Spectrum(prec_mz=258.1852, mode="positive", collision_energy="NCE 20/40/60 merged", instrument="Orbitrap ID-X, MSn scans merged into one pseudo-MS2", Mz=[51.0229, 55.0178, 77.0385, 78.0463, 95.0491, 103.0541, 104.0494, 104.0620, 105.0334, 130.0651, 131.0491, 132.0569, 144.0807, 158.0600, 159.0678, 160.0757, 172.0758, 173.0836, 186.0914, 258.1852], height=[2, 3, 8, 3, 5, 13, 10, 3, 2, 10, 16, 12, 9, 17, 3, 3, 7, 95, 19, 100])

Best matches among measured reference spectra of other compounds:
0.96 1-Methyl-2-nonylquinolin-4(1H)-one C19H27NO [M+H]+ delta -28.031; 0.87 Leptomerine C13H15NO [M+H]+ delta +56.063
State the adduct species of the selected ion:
[M+H]+
Best-fit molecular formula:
C17H23NO
Diagnostic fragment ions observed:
77.0385 = phenyl
Q: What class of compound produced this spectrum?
Organoheterocyclic compounds / Quinolines and derivatives
Library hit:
Schinifoline
Any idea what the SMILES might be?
CCCCCCCc1cc(=O)c2ccccc2n1C
What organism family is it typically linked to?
Rutaceae
